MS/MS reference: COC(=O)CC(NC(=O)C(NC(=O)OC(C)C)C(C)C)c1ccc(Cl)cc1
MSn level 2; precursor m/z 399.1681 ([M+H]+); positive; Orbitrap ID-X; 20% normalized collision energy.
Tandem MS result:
abundant [above 30% of base peak]:
116.0705 / 214.0630
less abundant [5-30%]:
155.0257 / 144.0655 / 197.0364 / 313.1313 / 117.1022 / 72.0807
